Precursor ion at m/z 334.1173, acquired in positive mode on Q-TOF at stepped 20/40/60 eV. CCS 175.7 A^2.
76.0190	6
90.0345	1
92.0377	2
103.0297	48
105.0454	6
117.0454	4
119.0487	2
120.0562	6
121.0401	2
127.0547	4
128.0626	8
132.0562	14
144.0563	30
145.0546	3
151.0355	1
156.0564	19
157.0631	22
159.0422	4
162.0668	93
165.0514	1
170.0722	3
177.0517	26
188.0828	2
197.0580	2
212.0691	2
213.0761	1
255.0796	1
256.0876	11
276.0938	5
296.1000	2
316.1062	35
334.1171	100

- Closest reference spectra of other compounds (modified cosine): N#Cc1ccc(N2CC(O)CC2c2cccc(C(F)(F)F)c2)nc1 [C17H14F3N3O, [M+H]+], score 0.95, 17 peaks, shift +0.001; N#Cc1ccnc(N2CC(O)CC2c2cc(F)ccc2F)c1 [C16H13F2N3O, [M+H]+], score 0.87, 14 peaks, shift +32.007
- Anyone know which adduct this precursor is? [M+H]+
- Candidate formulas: C15H19F3NO2P (-1.6 ppm), C17H14F3N3O (+3.4 ppm), C16H25Cl2NS (+4.6 ppm), C9H24N3O6PS (-7.0 ppm); 67 CHNOPSFCl formulas within 10 ppm
- Proposed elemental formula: C17H14F3N3O
- Does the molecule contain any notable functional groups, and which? alcohol, nitrile, benzene ring, pyridine, pyrrolidine, trifluoromethyl
- In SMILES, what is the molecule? N#Cc1ccnc(N2CC(O)CC2c2cccc(C(F)(F)F)c2)c1
